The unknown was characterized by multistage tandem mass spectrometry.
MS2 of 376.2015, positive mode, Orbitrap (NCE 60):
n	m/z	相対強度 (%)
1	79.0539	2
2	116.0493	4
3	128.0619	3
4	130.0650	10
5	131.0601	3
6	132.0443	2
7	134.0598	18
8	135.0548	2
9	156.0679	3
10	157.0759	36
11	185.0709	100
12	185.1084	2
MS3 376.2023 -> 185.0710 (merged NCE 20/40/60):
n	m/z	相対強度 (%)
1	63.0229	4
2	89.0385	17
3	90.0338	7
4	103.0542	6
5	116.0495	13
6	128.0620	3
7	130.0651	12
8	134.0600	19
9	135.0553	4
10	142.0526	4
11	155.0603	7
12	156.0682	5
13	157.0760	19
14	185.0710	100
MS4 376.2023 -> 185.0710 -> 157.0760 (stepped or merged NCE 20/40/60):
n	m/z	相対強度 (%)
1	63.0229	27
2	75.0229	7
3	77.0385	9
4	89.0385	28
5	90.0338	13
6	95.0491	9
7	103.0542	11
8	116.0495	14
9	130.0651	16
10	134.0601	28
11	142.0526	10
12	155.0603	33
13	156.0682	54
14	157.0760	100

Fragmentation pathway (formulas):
C23H26N3O2+ -(C12H17NO)-> C11H9N2O+ -(CO)-> C10H9N2+
Which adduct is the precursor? [M+H]+. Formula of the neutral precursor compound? C23H25N3O2. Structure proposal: Cc1ccn(-c2ccc(C(=O)N3CCC(COc4ccccc4)CC3)cc2)n1. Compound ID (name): 1-[4-(3-methyl-1H-pyrazol-1-yl)benzoyl]-4-(phenoxymethyl)piperidine.
